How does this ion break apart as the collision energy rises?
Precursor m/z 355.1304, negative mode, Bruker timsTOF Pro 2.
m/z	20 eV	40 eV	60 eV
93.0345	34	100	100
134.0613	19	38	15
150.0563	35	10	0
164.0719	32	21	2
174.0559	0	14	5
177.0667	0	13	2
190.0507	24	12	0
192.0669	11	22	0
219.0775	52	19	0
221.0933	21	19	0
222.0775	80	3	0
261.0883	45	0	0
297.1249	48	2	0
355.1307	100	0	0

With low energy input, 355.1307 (C19H19N2O5-) is the prominent product ion; with high energy input, 93.0345 (C6H5O-) is.
Question: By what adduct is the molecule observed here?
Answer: [M-H]-
Question: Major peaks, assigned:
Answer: 297.1249 C17H17N2O3-; 261.0883 C13H13N2O4-; 221.0933 C11H13N2O3-; 219.0775 C11H11N2O3-; 192.0669 C10H10NO3-; 190.0507 C10H8NO3-; 177.0667 C9H9N2O2-; 174.0559 C10H8NO2-
Question: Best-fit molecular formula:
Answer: C19H20N2O5
Question: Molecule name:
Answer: N-{[(3,4-dihydro-2H-1,5-benzodioxepin-7-yl)carbamoyl]methyl}-2-phenoxyacetamide
Question: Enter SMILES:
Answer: C(=O)(CNC(=O)COc1ccccc1)Nc1ccc2c(c1)OCCCO2
